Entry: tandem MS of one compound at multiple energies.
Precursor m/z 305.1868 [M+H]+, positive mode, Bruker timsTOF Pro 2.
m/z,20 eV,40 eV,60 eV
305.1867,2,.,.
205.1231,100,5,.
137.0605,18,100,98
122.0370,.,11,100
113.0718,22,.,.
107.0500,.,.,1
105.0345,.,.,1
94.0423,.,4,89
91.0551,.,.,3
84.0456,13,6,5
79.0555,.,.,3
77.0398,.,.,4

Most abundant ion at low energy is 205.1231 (C13H17O2+); at high energy it is 122.0370 (C7H6O2+).
formula	C17H24N2O3
smiles	COc1ccc(CNC(=O)N2CCC2)cc1OC1CCCC1
